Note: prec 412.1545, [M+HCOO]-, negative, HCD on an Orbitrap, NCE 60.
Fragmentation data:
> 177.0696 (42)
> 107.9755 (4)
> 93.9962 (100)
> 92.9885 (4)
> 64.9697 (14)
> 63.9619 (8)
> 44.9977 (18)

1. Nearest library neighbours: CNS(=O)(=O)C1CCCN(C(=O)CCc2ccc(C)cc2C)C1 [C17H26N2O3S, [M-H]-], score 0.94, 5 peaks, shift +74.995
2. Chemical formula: C17H25N3O4S
3. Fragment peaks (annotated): 177.0696 C6H13N2O2S-; 93.9962 CH4NO2S-; 92.9885 CH3NO2S-; 64.9697 HO2S-; 63.9619 O2S-
4. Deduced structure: CNS(=O)(=O)C1CCN(C(=O)NC2COc3c(C)cccc3C2)CC1
